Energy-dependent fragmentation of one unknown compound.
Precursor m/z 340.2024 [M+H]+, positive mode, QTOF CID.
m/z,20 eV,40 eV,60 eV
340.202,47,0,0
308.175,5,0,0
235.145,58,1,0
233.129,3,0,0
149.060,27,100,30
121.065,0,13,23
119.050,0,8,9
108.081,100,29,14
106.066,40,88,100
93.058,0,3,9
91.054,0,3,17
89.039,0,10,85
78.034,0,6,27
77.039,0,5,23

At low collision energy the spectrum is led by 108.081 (C7H10N+); at high energy, 106.066 (C7H8N+) takes over.
From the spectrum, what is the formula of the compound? C20H25N3O2
Any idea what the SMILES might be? COCc1cccc(C(=O)N2CCN(C(C)c3cccnc3)CC2)c1
